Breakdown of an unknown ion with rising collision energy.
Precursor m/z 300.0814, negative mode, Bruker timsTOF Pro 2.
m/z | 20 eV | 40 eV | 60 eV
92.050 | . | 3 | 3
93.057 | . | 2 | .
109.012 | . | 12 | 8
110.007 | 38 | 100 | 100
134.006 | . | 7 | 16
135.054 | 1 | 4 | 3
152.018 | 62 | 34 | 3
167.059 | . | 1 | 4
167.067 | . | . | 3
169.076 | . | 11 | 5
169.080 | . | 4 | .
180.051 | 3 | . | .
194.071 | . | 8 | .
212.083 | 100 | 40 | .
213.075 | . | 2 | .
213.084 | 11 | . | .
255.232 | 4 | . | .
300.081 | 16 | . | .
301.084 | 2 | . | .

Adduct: [M-H]-
Fragments: 152.018 C7H6NOS-, 134.006 C7H4NS-, 110.007 C5H4NS-, 109.012 C6H5S-
Formula: C15H15N3O2S
Smiles: CC(Sc1ccccn1)C(=O)Nc1ccc(C(N)=O)cc1
Name: 4-[2-(pyridin-2-ylsulfanyl)propanamido]benzamide
